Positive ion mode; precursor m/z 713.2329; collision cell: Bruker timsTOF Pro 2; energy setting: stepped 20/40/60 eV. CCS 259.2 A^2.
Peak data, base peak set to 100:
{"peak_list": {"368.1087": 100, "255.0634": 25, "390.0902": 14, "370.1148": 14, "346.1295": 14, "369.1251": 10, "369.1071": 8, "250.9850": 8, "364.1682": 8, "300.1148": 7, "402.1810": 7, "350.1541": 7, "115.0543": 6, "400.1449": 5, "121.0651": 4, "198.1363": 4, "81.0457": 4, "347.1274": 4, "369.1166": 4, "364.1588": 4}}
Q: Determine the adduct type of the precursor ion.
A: [2M+Na]+
Q: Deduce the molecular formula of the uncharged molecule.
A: C18H19NO6
Q: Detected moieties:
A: carboxylic acid, amide, benzene ring, morpholine, furan
Q: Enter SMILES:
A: Cc1oc(C(=O)N2CCOCC2C(=O)O)cc1COc1ccccc1
